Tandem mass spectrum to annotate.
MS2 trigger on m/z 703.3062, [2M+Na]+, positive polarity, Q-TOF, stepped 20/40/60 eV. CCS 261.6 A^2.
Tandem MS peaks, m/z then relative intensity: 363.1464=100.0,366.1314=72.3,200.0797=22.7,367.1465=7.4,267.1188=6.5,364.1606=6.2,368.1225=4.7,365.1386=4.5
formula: C15H24N4O3S
smiles: Cc1cccc(NC(=O)CN(C)S(=O)(=O)N2CCCCC2C)n1
